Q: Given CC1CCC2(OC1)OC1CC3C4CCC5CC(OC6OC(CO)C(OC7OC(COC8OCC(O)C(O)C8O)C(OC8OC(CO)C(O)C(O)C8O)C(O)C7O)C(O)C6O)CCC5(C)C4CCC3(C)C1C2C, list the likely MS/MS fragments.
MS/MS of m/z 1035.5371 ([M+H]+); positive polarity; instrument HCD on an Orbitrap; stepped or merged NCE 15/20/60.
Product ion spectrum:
[85.0281,40%]
[145.0492,41%]
[163.0597,24%]
[259.0808,22%]
[295.1023,67%]
[325.1130,36%]
[399.3260,37%]
[417.3364,100%]
